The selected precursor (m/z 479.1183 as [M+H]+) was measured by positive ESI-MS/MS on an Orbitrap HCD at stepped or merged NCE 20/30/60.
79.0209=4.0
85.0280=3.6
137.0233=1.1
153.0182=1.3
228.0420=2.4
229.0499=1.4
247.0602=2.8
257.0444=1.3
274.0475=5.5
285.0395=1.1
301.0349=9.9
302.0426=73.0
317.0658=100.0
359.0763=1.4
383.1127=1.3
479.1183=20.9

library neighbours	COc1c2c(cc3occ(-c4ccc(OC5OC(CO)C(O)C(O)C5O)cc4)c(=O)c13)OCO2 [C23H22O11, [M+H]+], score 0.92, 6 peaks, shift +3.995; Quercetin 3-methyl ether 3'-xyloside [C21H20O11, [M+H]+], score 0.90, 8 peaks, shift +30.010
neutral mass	478.1111
formula	C22H22O12
smiles	COc1c(-c2ccc(O)c(OC3OC(CO)C(O)C(O)C3O)c2)oc2cc(O)cc(O)c2c1=O
